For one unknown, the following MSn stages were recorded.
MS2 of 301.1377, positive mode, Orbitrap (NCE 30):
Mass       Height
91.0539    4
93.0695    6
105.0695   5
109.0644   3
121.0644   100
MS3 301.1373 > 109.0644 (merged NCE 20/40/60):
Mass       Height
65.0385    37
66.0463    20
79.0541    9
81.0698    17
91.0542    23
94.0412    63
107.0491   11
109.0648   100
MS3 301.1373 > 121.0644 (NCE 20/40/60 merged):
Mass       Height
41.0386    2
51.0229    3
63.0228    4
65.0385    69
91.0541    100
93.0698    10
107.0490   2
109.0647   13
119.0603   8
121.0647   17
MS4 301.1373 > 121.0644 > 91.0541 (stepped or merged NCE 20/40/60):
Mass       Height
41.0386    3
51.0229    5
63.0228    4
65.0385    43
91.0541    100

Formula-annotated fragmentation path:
C17H21N2OS+ -(C10H12N2S)-> C7H9O+
C17H21N2OS+ -(C9H12N2S)-> C8H9O+ -(CH2O)-> C7H7+
Question: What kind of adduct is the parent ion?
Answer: [M+H]+
Question: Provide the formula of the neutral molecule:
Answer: C17H20N2OS
Question: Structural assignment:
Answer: COc1ccccc1CNC(=S)NCCc1ccccc1
Question: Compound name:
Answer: Thiourea, 1-(2-methoxybenzyl)-3-phenethyl-
